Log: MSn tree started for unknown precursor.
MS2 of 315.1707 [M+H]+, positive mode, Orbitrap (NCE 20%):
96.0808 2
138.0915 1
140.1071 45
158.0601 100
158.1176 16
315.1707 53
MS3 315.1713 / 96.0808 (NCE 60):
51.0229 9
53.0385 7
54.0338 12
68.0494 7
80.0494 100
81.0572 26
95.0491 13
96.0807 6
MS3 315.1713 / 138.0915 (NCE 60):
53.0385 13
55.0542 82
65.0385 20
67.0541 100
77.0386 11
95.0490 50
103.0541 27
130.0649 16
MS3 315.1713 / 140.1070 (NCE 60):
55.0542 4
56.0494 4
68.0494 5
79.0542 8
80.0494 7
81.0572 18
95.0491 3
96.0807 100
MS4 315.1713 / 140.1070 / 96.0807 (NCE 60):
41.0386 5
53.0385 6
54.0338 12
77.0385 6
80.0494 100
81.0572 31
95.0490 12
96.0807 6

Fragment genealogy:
C18H23N2O3+, minus C12H13NO3 gives C6H10N+
C18H23N2O3+, minus C10H11NO2 gives C8H12NO+
C18H23N2O3+, minus C10H9NO2 gives C8H14NO+, minus C2H4O gives C6H10N+
Candidate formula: C18H22N2O3. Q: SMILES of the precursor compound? Cc1[nH]c2ccccc2c1C(=O)N1CCCC(CCC(=O)O)C1.
